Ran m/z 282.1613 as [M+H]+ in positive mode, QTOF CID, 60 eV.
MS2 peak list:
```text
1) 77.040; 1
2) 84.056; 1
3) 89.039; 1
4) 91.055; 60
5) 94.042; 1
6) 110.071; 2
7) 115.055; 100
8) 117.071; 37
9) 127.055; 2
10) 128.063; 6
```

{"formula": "C17H19N3O", "smiles": "c1ccccc1C1(C(=O)Nc2ccnn2CC2CC2)CC1", "name": "N-[1-(cyclopropylmethyl)-1H-pyrazol-5-yl]-1-phenylcyclopropane-1-carboxamide"}
